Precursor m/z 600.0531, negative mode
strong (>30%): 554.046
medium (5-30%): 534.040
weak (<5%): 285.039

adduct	[M+HCOO]-
formula	C22H17Cl2F6N3O3
fragments	554.046 C22H16Cl2F6N3O3-; 534.040 C22H15Cl2F5N3O3-
neutral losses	CH2O2 (formic acid from the adduct) to 554.046
smiles	Cc1cc(C2=NOC(c3cc(Cl)cc(Cl)c3)(C(F)(F)F)C2)ccc1C(=O)NCC(=O)NCC(F)(F)F
name	Fluralaner
instrument	Orbitrap ID-X
collision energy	NCE 15
